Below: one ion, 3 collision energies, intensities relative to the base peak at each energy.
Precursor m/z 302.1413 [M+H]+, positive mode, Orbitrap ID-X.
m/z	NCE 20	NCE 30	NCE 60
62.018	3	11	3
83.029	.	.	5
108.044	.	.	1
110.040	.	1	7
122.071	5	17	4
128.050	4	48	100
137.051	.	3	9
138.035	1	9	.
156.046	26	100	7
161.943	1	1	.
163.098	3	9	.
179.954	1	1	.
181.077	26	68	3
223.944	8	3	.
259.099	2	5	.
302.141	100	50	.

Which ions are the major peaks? 181.077 C9H10FN2O+, 122.071 C6H8N3+. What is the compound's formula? C15H16FN5O. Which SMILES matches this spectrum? c1(C(=O)N2CCN(c3ncccn3)CC2)ncc(F)cc1C.
